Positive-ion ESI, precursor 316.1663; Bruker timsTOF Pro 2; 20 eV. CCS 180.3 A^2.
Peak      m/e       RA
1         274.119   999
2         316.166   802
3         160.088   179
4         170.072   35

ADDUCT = [M+H]+
FORMULA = C17H21N3O3
FRAGMENTS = 274.119 C14H16N3O3+, 170.072 C10H8N3+, 160.088 C9H10N3+
SMILES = CC(C)n1nc(-c2ccccc2)cc1NC(=O)C1COCCO1
